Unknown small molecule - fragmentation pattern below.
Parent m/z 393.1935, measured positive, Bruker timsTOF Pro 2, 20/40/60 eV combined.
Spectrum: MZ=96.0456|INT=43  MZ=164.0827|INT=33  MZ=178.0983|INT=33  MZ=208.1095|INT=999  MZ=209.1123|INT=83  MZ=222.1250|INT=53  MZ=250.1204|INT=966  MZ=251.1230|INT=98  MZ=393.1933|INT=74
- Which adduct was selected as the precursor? [M+H]+
- Mass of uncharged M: 392.1848
- Looking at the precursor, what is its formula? C22H25N4O3+
- Which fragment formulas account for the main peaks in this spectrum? 250.1204 C12H16N3O3+; 222.1250 C11H16N3O2+; 208.1095 C10H14N3O2+
- Formula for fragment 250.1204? C12H16N3O3+
- Assign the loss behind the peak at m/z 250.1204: C10H9N
- So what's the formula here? C22H24N4O3
- Sum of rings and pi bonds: 13
- Structural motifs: amide, aniline nitrogen, benzene ring, morpholine, pyrimidine
- Enter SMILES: Cc1nc(N2CCOCC2)[nH]c(=O)c1CCC(=O)Nc1cccc2ccccc12
